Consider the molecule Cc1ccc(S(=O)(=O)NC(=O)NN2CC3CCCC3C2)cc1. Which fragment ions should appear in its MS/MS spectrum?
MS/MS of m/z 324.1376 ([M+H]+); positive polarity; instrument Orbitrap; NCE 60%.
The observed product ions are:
42.0336	4	C2H4N+
43.0415	8	C2H5N+
44.0493	3	C2H6N+
45.0445	4	CH5N2+
65.0382	9	C5H5+
67.0539	4	C5H7+
71.0236	4	C2H3N2O+
79.0539	3	C6H7+
81.0695	15	C6H9+
91.0539	87	C7H7+
93.0695	4	C7H9+
95.0852	3	C7H11+
109.0645	35
110.0961	100	C7H12N+
111.1039	36	C7H13N+
119.0601	21	C7H7N2+
125.1071	7	C7H13N2+
127.1227	33	C7H15N2+
151.0865	3	C8H11N2O+
153.1021	19	C8H13N2O+
